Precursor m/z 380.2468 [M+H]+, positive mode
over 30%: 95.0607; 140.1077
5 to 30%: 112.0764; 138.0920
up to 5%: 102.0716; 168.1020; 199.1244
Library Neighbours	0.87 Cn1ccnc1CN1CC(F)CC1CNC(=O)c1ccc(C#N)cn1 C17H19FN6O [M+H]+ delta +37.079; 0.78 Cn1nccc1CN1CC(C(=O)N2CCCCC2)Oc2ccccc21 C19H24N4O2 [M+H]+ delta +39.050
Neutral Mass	379.2384
Formula	C19H30FN5O2
Smiles	Cn1cc(CN2CC(F)CC2CNC(=O)C2(N3CCOCC3)CCC2)cn1
Instrument	Bruker timsTOF Pro 2
Collision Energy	40 eV
